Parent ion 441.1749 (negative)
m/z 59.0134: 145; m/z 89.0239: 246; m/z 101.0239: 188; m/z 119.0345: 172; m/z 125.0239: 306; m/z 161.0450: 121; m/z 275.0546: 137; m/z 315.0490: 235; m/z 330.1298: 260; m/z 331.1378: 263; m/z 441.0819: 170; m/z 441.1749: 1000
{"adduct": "[M-H]-", "neutral_mass": "442.1839", "candidate_formulas": "C12H29F3N6O6S (+0.1 ppm), C21H30O10 (-3.9 ppm), C16H21F3N10O2 (+4.7 ppm); 96 CHNOPSFCl formulas within 5 ppm", "formula": "C21H30O10", "fragments": "331.1378 C15H23O8-, 330.1298 C15H22O8-, 125.0239 C6H5O3-", "instrument": "Orbitrap ID-X", "collision_energy": "NCE 20%"}
